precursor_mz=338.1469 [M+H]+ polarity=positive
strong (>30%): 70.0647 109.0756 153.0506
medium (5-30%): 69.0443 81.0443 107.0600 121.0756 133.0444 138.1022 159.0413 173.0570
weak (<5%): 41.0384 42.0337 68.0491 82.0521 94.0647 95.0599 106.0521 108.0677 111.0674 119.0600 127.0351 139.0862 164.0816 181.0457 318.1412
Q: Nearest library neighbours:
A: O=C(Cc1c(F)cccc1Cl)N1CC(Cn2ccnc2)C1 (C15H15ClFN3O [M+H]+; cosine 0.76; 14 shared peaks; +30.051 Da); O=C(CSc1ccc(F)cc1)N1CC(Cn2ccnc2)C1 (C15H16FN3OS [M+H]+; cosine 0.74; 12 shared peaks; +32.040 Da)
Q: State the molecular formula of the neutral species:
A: C17H18F3N3O
Q: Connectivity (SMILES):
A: O=C(CCc1ccc(C(F)(F)F)cc1)N1CC(Cn2ccnc2)C1
Q: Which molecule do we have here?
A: 1-{3-[(1H-imidazol-1-yl)methyl]azetidin-1-yl}-3-[4-(trifluoromethyl)phenyl]propan-1-one
Q: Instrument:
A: Orbitrap ID-X
Q: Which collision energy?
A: 60% (normalized)
